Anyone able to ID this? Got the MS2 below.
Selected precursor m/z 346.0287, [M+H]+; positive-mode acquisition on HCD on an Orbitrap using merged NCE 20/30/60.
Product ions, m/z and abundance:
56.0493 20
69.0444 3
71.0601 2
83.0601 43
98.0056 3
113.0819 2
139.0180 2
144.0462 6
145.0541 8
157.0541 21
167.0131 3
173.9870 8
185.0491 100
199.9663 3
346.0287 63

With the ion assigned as [M+H]+, the free molecule has mass 346.0287 - 1.0073 = 345.0214.
Taking C12H13Cl2N5OS from the 53 candidates at 5 ppm (-1.1 ppm error, RDBE 8).
How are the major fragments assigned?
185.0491 C6H9N4OS+, loss of C6H5Cl2N
173.9870 C7H6Cl2N+, loss of C5H8N4OS
157.0541 C5H9N4S+, loss of C7H5Cl2NO
145.0541 C4H9N4S+, loss of C8H5Cl2NO
144.0462 C4H8N4S+, loss of C8H6Cl2NO
Fragment-to-structure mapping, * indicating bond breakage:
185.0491 *C(=O)CSc1nnc(CC)n1N
157.0541 *CSc1nnc(CC)n1N
145.0541 *Sc1nnc(CC)n1N
144.0462 *Sc1nnc(CC)n1N
Spectrum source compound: CCc1nnc(SCC(=O)Nc2cc(Cl)cc(Cl)c2)n1N, C12H13Cl2N5OS.
